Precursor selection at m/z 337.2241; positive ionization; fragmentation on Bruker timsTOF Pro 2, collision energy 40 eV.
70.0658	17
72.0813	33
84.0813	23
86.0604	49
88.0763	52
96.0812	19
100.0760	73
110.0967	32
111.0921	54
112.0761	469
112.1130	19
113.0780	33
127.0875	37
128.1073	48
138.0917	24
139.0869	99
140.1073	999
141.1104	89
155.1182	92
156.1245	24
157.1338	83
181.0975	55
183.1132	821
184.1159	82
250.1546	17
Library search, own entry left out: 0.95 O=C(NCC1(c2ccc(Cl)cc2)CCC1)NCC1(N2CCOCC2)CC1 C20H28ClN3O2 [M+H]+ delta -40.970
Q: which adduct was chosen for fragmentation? [M+H]+
Elemental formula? C17H28N4O3
Which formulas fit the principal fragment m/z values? 183.1132 C9H15N2O2+, 140.1073 C8H14NO+, 112.0761 C6H10NO+
DBE: 6
Structural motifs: lactam; tertiary amine; urea; morpholine
Molecular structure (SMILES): O=C(NCC1CC(=O)N(C2CC2)C1)NCC1(N2CCOCC2)CC1
